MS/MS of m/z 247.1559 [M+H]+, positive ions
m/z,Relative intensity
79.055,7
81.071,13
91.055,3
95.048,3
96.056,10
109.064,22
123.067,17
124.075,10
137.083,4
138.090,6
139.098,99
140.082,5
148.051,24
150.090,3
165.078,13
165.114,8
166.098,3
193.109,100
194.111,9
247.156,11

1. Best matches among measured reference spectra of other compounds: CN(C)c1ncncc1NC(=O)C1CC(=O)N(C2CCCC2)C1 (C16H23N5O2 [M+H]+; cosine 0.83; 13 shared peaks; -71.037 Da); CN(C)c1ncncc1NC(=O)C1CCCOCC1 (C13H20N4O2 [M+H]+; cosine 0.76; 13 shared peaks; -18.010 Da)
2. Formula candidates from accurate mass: C13H18N4O (+2.3 ppm), C10H19FN4O2 (-2.4 ppm), C13H26S2 (+4.2 ppm), C11H23N2O2P (-4.4 ppm), C12H23ClN2O (-5.1 ppm); 7 CHNOPSFCl formulas within 10 ppm
3. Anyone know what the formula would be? C13H18N4O
4. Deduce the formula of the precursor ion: C13H19N4O+
5. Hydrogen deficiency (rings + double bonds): 7
6. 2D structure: CN(C)c1ncncc1NC(=O)C1CC=CCC1
7. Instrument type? Bruker timsTOF Pro 2
8. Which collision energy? 40 eV
9. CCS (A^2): 158.2
